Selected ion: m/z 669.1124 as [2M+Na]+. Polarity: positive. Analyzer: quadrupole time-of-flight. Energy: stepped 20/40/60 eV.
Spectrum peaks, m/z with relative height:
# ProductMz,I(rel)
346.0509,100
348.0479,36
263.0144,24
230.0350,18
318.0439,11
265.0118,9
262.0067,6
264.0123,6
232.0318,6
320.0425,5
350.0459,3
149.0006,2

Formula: C13H14ClN5OS. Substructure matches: lactam; thioether; benzene ring; aryl chloride. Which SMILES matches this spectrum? Cn1nnnc1SC1CCCN(c2ccccc2Cl)C1=O.
